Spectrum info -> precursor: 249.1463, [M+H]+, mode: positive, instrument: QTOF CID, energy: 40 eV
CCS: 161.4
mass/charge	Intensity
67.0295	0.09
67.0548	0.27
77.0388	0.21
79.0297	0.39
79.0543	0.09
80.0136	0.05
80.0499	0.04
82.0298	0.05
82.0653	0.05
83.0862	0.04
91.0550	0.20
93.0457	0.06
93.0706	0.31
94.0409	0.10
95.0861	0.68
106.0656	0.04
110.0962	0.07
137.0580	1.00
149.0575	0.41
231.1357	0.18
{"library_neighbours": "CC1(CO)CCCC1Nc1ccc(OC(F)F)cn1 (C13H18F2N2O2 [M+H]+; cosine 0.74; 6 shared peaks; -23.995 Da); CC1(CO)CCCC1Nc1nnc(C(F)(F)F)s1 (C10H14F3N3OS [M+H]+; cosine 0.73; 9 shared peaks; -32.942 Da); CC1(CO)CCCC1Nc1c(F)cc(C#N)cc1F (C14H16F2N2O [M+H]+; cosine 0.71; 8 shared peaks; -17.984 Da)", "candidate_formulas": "C11H16N6O (+1.9 ppm), C11H24N2S2 (+3.8 ppm), C15H20O3 (-9.0 ppm), C13H25ClS (+10.0 ppm); 12 CHNOPSFCl formulas within 10 ppm", "formula": "C11H16N6O", "fragments": "149.0575 C5H5N6+, 137.0580 C4H5N6+, 95.0861 C7H11+", "smiles": "OC1(CNc2ccc3nnnn3n2)CCCCC1"}
